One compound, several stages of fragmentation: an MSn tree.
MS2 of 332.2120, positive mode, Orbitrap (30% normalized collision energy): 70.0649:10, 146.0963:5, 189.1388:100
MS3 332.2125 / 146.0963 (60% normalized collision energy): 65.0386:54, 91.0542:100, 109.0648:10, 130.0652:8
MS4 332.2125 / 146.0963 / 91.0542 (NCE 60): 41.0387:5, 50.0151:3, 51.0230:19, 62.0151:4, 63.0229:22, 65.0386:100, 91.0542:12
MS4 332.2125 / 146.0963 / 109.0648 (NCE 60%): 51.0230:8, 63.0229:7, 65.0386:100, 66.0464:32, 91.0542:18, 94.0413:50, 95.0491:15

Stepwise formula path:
C22H26N3+, minus C12H14N2 gives C10H12N+, minus C3H5N gives C7H7+
Q: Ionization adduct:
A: [M+H]+
Q: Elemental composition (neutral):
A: C22H25N3
Q: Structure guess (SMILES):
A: Cc1cccc(N2CCN(CCc3ccc4ccccc4n3)CC2)c1
Q: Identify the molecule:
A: Centhaquine
